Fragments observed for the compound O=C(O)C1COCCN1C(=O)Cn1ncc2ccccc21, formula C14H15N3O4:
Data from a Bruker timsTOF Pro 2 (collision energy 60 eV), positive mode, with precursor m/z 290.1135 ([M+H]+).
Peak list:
major	77.038 [C6H5+] / 103.054 / 104.050 / 131.061 [C8H7N2+]
minor	86.060 [C4H8NO+] / 102.046
Ion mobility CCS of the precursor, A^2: 163.8
